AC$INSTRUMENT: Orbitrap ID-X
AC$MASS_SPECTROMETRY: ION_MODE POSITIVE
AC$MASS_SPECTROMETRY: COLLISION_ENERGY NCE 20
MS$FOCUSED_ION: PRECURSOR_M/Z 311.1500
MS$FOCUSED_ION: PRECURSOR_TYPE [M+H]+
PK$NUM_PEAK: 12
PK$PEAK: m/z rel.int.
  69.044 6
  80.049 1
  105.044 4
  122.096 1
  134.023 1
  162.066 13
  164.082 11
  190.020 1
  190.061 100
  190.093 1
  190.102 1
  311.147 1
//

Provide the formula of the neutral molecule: C17H18N4O2. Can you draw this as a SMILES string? c1ccn(Cc2noc(C)n2)c1C(=O)Nc1ccccc1CC.
